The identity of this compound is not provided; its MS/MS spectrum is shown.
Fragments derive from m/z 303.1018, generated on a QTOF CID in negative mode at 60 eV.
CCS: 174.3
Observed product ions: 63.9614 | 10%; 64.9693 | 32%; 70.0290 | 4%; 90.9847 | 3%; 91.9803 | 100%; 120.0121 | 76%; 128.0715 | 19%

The [M-H]- assignment implies a neutral mass of 303.1018 + 1.0073 = 304.1091 Da.
10 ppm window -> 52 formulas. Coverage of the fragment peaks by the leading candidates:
C10H22F2N2O2S2 0.0 ppm, 100%
C12H20N2O5S -0.7 ppm, 100%
C7H21ClN6O3S +2.1 ppm, 100%
Result: C12H20N2O5S (-0.7 ppm, RDBE 4). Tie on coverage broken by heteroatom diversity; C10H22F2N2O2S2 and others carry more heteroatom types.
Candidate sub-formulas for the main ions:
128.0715 C6H10NO2-, loss of C6H9NO3S
120.0121 C3H6NO2S-, loss of C9H13NO3
91.9803 CH2NO2S-, loss of C11H17NO3
64.9693 HO2S-, loss of C12H18N2O3
63.9614 O2S-, loss of C12H19N2O3
Proposed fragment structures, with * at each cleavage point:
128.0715 *N1CCC(C)(C(=O)O)C1
120.0121 *N1CCCS1(=O)=O
Compound: 1-[3-(1,1-dioxo-1lambda6,2-thiazolidin-2-yl)propanoyl]-3-methylpyrrolidine-3-carboxylic acid. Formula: C12H20N2O5S. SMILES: CC1(C(=O)O)CCN(C(=O)CCN2CCCS2(=O)=O)C1.
